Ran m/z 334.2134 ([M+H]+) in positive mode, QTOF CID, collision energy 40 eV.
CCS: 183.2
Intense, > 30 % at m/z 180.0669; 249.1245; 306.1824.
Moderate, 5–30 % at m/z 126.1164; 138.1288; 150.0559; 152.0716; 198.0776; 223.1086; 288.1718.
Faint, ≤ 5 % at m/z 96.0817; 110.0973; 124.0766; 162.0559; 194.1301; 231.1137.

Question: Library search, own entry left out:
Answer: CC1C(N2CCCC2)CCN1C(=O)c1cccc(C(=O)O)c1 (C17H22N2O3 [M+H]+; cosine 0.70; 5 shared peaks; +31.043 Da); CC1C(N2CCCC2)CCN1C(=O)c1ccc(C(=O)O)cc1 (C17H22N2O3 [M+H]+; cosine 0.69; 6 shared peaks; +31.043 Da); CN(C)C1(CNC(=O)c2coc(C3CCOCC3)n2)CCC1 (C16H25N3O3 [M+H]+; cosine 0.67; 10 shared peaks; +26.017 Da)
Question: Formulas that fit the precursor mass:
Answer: C11H27N9OS (+0.6 ppm), C15H28FN3O4 (-0.8 ppm), C18H27N3O3 (+2.6 ppm), C13H27F4N3O2 (+6.6 ppm); 18 CHNOPSFCl formulas within 10 ppm
Question: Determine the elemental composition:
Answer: C18H27N3O3
Question: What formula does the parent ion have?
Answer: C18H28N3O3+
Question: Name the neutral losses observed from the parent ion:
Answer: C2H4 (ethylene) to 306.1824; C5H11N (piperidine) to 249.1245
Question: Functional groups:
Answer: amide; tertiary amine; piperidine; pyrrolidine
Question: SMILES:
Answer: O=C(c1coc(C2CCOCC2)n1)N1CCC(N2CCCCC2)C1
Question: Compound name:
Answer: 1-{1-[2-(oxan-4-yl)-1,3-oxazole-4-carbonyl]pyrrolidin-3-yl}piperidine
